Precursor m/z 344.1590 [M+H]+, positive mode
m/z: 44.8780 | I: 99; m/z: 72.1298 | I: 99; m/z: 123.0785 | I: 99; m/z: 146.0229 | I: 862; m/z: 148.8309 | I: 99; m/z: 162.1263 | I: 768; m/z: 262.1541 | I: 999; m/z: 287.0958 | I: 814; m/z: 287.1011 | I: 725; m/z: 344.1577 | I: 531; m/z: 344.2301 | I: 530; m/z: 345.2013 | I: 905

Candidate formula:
C16H20F3N3O2
Exercise: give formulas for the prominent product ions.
287.1011 C13H14F3N2O2+; 262.1541 C14H20N3O2+; 146.0229 C8H4NO2+
In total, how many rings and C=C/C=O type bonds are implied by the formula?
7
Annotated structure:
N(C(=O)NC1CC1)c1cccc(C(=O)N(CCC)CC(F)(F)F)c1
Instrument:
Bruker timsTOF Pro 2
Energy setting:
20 eV
CCS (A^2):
186.9
